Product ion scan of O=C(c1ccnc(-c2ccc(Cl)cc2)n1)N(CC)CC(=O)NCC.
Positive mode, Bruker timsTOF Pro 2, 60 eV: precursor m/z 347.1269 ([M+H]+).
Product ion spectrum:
{"m_z": [111.000, 138.011, 162.011, 189.022],
 "abundance": [5, 33, 36, 100]}
CCS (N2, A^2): 181.0
